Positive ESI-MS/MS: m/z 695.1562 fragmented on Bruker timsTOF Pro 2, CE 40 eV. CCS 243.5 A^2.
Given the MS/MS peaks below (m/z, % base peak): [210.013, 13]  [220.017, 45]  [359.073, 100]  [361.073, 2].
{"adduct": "[2M+Na]+", "neutral_mass": "336.0832", "formula": "C17H17FO4S", "smiles": "COc1ccc(F)cc1CS(=O)Cc1cccc2c1OCCO2"}
